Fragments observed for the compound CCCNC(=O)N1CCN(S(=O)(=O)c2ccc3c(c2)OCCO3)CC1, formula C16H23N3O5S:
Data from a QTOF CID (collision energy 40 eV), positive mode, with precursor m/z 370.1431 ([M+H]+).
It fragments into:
85.076:84 107.013:13 135.045:100 149.038:9 151.039:26 163.051:6 199.007:85 285.090:41
Ion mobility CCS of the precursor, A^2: 184.3
